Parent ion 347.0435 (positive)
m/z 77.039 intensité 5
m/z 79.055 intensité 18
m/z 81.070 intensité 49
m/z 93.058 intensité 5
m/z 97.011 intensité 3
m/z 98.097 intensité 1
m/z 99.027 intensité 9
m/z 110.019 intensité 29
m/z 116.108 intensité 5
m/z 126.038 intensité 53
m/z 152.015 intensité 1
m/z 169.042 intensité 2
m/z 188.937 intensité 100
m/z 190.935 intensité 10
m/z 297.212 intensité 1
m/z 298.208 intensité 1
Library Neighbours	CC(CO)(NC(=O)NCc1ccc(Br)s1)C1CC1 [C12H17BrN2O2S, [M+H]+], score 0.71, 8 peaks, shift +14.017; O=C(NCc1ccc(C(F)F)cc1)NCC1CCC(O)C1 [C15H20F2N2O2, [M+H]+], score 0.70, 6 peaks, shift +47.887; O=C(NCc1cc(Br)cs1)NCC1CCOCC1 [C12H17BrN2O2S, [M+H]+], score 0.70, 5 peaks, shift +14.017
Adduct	[M+H]+
Formula	C13H19BrN2O2S
Precursor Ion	C13H20BrN2O2S+
Fragments	188.937 C6H6BrS+; 126.038 C6H8NS+; 81.070 C6H9+
Groups	alcohol; urea; thiophene; aryl bromide
Smiles	C(O)CC1(NC(=O)NCCc2ccc(Br)s2)CCC1
Name	1-[2-(5-bromothiophen-2-yl)ethyl]-3-[1-(2-hydroxyethyl)cyclobutyl]urea
Instrument	Bruker timsTOF Pro 2
Collision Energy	40 eV
Ccs	164.9
